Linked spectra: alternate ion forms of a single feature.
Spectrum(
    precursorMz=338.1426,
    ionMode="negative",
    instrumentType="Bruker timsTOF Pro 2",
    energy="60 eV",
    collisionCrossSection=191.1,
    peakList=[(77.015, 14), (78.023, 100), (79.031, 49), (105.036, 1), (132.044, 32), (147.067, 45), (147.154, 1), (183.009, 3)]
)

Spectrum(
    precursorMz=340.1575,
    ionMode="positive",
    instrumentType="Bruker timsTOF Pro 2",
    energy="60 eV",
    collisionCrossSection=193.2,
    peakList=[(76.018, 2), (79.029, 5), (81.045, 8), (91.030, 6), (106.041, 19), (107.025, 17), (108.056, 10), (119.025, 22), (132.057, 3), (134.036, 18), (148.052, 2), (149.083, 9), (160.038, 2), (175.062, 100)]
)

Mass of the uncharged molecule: 339.1499 from 338.1426 as [M-H]-, 339.1502 from 340.1575 as [M+H]+.
So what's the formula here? C18H18FN5O. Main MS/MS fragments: from the [M-H]- precursor, 147.067 C7H7N4-, 78.023 C4H2N2-. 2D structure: Cc1nc2ccc(NC(=O)NC3CC(c4cccc(F)c4)C3)cn2n1.
